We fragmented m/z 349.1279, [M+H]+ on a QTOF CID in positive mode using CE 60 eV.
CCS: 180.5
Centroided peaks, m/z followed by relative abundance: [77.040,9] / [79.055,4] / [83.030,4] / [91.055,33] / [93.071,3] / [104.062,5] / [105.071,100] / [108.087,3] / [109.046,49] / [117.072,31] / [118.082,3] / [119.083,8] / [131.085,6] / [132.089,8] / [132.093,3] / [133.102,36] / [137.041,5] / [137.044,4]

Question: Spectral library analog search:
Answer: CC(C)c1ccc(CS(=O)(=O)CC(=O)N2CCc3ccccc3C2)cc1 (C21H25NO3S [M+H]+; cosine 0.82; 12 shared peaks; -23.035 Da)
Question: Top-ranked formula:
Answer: C19H21FO3S
Question: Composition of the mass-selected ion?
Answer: C19H22FO3S+
Question: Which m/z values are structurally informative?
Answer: 109.046 = fluorobenzyl
Question: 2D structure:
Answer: CC(C)c1ccc(CS(=O)Cc2cc(F)cc3c2OCOC3)cc1
